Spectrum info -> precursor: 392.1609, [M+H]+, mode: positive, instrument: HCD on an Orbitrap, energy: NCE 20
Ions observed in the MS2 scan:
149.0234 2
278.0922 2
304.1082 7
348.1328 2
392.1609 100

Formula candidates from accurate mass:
C15H26F4NO4P (+0.2 ppm), C12H25ClF3N7S (+0.9 ppm), C22H21N3O4 (+1.1 ppm), C14H31ClFN3O2S2 (+1.5 ppm), C19H28ClF2NOS (-3.1 ppm); 55 CHNOPSFCl formulas within 5 ppm
Proposed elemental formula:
C22H21N3O4
Ontology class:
Benzodiazines
Q: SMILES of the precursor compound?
C#Cc1cccc(Nc2ncnc3cc4c(cc23)OCCOCCOCCO4)c1
Exam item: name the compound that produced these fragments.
Icotinib
